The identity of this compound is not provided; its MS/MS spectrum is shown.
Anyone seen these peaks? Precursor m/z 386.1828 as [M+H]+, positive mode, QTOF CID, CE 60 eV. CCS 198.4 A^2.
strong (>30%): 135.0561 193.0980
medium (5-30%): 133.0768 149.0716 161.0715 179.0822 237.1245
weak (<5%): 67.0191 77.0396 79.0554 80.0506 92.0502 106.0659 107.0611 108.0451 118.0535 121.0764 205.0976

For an [M+H]+ ion, the uncharged species has mass 386.1828 - 1.0073 = 385.1755 Da.
Considering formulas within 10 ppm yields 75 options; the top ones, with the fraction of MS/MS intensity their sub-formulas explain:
C19H23N5O4 +1.3 ppm, 100%
C16H24FN5O5 -1.6 ppm, 100%
C17H28N3O5P -2.9 ppm, 100%
C18H28ClN3O4 -3.4 ppm, 100%
C14H24ClN9O2 +3.6 ppm, 100%
Fragment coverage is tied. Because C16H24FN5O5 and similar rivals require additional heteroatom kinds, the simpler C19H23N5O4 is chosen (+1.3 ppm; RDBE 11).
So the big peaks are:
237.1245 C12H17N2O3+, loss of C7H7N3O
193.0980 C10H13N2O2+, loss of C9H11N3O2
179.0822 C9H11N2O2+, loss of C10H13N3O2
161.0715 C9H9N2O+, loss of C10H15N3O3
149.0716 C8H9N2O+, loss of C11H15N3O3
135.0561 C7H7N2O+, loss of C12H17N3O3
133.0768 C8H9N2+, loss of C11H15N3O4
Q: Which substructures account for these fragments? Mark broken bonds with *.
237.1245 *C(=O)c1nn(CCOC)c2c1CC(C)OC2C
179.0822 *C(=O)c1nn(*)c2c1CC(C)OC2C
161.0715 *Cn1nc(*)c2c1C(C)OC(C)C2
149.0716 *c1nn(*)c2c1CC(C)OC2C
All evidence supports C19H23N5O4 with the connectivity CC1Cc2c(C(=O)N3CC(=O)Nc4cnccc43)nn(CCOC)c2C(C)O1.
